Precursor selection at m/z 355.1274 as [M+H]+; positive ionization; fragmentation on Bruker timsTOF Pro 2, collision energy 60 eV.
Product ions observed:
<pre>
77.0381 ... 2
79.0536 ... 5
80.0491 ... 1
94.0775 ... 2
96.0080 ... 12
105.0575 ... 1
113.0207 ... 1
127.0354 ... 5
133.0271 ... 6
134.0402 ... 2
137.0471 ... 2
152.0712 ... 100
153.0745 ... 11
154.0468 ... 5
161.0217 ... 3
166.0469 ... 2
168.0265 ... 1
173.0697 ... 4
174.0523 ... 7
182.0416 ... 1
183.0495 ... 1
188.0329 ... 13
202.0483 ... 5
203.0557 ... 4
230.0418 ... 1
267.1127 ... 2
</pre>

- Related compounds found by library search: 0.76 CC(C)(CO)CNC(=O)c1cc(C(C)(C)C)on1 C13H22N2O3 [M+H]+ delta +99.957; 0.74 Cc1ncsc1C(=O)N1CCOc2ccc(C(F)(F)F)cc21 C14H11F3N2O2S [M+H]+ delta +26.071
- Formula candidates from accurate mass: C17H17F3N2O3 (+2.8 ppm), C19H18N2O5 (-4.1 ppm), C16H19FN2O6 (-7.3 ppm), C17H20ClF5 (+7.8 ppm), C8H21ClF2N6O5 (-8.1 ppm); 93 CHNOPSFCl formulas within 10 ppm
- Predicted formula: C17H17F3N2O3
- Calculated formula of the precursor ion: C17H18F3N2O3+
- Proposed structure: CC(C)(C)c1cc(C(=O)N2CCOc3ccc(C(F)(F)F)cc32)no1
